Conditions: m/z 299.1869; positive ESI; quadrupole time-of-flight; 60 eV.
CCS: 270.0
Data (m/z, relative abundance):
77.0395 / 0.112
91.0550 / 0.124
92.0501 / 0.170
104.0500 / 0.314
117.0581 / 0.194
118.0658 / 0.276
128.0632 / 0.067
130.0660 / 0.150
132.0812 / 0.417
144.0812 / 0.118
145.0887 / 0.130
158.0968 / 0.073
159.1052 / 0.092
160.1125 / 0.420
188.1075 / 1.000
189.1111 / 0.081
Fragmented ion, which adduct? [M+H]+
MONOISOTOPIC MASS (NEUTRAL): 298.1794
Give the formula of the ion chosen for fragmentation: C17H23N4O+
Write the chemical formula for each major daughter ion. 188.1075 C12H14NO+; 160.1125 C11H14N+; 132.0812 C9H10N+; 130.0660 C9H8N+; 118.0658 C8H8N+; 117.0581 C8H7N+; 104.0500 C7H6N+; 92.0501 C6H6N+
Can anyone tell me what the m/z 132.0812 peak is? C9H10N+
Loss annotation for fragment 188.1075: C5H9N3
Which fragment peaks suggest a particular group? 77.0395 = phenyl
Which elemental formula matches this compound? C17H22N4O
Equivalents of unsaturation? 9
Groups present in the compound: amide, aniline nitrogen, benzene ring, piperidine, imidazole
Resolved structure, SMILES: CN(Cc1ncc[nH]1)C(=O)c1ccc(N2CCCCC2)cc1
